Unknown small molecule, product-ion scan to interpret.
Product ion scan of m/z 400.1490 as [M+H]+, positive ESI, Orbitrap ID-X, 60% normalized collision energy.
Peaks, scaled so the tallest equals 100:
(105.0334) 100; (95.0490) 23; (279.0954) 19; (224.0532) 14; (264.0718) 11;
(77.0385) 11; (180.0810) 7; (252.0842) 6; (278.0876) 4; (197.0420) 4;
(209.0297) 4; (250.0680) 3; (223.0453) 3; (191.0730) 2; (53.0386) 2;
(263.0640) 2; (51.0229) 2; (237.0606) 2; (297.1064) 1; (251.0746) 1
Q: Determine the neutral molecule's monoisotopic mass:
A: 399.1405
Q: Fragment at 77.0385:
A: C6H5+
Q: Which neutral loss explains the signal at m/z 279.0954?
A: C7H7NO
Q: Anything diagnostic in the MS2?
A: 105.0334 = benzoyl, 77.0385 = phenyl
Q: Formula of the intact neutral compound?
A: C24H21N3OS
Q: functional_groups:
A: amide, benzene ring, pyridine, thiazole
Q: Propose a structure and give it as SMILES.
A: CCc1nc(-c2cccc(C)c2)c(-c2ccnc(NC(=O)c3ccccc3)c2)s1
